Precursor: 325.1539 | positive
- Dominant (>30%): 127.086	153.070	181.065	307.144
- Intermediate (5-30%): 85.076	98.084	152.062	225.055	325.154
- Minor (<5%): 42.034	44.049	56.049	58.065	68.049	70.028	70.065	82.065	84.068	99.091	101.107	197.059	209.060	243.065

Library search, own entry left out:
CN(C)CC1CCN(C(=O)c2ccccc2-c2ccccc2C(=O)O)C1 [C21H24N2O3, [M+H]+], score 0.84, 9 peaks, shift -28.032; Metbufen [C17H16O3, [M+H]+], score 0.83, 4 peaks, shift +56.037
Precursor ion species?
[M+H]+
Formula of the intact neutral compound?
C19H20N2O3
Note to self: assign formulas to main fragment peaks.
307.144 C19H19N2O2+; 181.065 C13H9O+; 153.070 C12H9+
Proposed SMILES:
CN1CCN(C(=O)c2ccccc2-c2ccccc2C(=O)O)CC1
MS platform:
Orbitrap ID-X
Energy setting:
NCE 20/30/60 merged
